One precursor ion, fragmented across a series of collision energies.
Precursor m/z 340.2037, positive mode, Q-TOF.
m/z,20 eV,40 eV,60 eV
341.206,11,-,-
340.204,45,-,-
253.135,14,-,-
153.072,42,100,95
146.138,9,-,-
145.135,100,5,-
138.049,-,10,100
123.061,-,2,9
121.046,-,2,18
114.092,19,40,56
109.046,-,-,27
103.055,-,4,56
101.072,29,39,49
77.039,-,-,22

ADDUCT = [M+H]+
FRAGMENTS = 253.135 C13H18FN2O2+, 153.072 C9H10FO+, 145.135 C7H17N2O+, 121.046 C8H6F+, 114.092 C6H12NO+, 109.046 C7H6F+, 101.072 C4H9N2O+, 77.039 C6H5+
FORMULA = C17H26FN3O3
SMILES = COc1ccc(C(C)NC(=O)N(C)CCN2CCOCC2)cc1F
